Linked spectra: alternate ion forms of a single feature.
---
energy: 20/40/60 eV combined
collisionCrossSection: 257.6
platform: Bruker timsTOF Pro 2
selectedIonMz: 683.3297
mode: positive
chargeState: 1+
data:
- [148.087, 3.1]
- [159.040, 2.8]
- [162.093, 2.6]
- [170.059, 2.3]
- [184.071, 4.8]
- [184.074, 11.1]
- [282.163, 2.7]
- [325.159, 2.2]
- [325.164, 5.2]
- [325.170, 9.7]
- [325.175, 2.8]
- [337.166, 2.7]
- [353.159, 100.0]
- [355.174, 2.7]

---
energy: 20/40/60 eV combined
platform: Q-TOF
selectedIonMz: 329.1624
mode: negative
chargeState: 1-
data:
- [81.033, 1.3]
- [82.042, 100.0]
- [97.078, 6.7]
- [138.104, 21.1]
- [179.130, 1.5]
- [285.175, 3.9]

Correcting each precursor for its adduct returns 330.1702 from 683.3297 as [2M+Na]+; 330.1697 from 329.1624 as [M-H]-.
Q: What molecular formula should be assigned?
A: C17H22N4O3
Q: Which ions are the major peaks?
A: from the [2M+Na]+ precursor, 353.159 C17H22N4NaO3+; 184.074 C10H11NNaO+; 148.087 C8H10N3+
Q: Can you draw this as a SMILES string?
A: CC(C)Cn1ncnc1CN1CCOc2ccccc2C1C(=O)O
